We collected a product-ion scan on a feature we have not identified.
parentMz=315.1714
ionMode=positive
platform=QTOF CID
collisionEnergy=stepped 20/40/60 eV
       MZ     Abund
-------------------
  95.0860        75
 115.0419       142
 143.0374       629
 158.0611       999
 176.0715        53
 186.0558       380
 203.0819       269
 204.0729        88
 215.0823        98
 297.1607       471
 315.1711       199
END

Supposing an [M+H]+ ion, M works out to 315.1714 - 1.0073 = 314.1641 Da.
A 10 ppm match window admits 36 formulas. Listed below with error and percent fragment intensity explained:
C10H24ClFN6O2 +2.5 ppm, 58%
C9H24FN6O3P +3.1 ppm, 68%
C18H22N2O3 +3.4 ppm, 97%
C8H20F2N8O3 +4.7 ppm, 73%
C13H23ClN6O +6.2 ppm, 62%
Assigned: C18H22N2O3; ppm error +3.4; rings + double bonds 9.
Working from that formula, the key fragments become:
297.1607 C18H21N2O2+, loss of water (H2O)
215.0823 C12H11N2O2+, loss of C6H12O
203.0819 C11H11N2O2+, loss of C7H12O
186.0558 C11H8NO2+, loss of C7H15NO
158.0611 C10H8NO+, loss of C8H15NO2
143.0374 C9H5NO+, loss of C9H18NO2
115.0419 C8H5N+, loss of C10H18NO3
95.0860 C7H11+, loss of C11H12N2O3
Fragment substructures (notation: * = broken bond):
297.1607 *C1CCCCC1CNC(=O)c1cc2ccccc2c(OC)n1
215.0823 *CNC(=O)c1cc2ccccc2c(OC)n1
203.0819 *NC(=O)c1cc2ccccc2c(OC)n1
186.0558 *C(=O)c1cc2ccccc2c(OC)n1
Verdict: COc1nc(C(=O)NCC2CCCCC2O)cc2ccccc12 (formula C18H22N2O3).
